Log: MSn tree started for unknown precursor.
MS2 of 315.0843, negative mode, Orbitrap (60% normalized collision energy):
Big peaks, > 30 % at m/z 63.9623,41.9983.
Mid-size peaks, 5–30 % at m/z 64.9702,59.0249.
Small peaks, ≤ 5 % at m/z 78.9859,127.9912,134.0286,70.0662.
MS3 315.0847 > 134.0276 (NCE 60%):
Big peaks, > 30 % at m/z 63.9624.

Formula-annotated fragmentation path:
C13H19N2O3S2- -(C9H11NOS)-> C4H8NO2S-
1. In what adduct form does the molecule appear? [M-H]-
2. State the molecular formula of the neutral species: C13H20N2O3S2
3. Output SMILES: C1CS(=O)(=O)CCN1C(=O)NC(C)Cc1ccc(C)s1
